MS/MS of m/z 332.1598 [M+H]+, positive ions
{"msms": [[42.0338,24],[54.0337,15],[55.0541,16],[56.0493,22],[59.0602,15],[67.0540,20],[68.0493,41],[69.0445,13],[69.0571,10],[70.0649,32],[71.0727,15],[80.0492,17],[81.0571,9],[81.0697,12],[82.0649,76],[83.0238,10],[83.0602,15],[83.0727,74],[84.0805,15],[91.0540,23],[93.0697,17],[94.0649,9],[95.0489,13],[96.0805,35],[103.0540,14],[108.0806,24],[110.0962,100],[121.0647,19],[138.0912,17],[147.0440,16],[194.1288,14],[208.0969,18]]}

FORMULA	C17H21N3O4
SMILES	Cc1noc(C2CCCN(CCOc3cccc(C(=O)O)c3)C2)n1
NAME	3-{2-[3-(3-methyl-1,2,4-oxadiazol-5-yl)piperidin-1-yl]ethoxy}benzoic acid
INSTRUMENT	Orbitrap ID-X
COLLISION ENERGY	NCE 60%
